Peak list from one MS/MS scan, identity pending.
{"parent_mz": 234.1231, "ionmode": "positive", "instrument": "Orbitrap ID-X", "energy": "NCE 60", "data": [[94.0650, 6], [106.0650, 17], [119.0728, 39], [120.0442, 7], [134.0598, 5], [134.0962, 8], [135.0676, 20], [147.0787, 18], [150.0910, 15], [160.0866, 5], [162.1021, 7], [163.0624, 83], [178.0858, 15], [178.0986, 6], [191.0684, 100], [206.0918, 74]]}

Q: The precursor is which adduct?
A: [M+H]+
Q: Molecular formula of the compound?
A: C12H15N3O2
Q: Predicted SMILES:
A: CCc1cc(C(=O)O)c2c(C)nn(CC)c2n1
